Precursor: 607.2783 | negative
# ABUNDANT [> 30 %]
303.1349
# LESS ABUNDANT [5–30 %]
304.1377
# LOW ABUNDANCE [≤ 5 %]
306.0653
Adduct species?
[2M-H]-
What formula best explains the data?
C16H20N2O4
Which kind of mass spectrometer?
Bruker timsTOF Pro 2
Which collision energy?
20 eV
Collision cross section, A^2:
230.8
